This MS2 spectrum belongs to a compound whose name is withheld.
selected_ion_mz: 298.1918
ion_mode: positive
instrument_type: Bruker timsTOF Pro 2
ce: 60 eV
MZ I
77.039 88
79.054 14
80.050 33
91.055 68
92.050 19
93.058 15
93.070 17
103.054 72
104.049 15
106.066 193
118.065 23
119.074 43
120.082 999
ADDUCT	[M+H]+
FORMULA	C18H23N3O
SMILES	c1c(CN(C)C)ccc(NC(=O)CCc2ccncc2)c1C
